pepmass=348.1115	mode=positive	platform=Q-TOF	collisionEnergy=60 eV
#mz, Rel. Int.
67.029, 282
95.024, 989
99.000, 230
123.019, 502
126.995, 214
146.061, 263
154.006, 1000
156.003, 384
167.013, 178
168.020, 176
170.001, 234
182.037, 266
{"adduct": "[M+H]+", "neutral_mass": "347.1037", "precursor_ion": "C17H19ClN3O3+", "fragments": "182.037 C9H9ClNO+; 170.001 C7H5ClNO2+; 154.006 C7H5ClNO+; 146.061 C9H8NO+; 123.019 C5H3N2O2+; 99.000 C5H4Cl+; 95.024 C4H3N2O+; 67.029 C3H3N2+", "formula": "C17H18ClN3O3", "rdbe": "10", "groups": "amide, benzene ring, aryl chloride", "smiles": "CCCn1nc(C(=O)N2CC(C)Oc3c(Cl)cccc32)ccc1=O"}
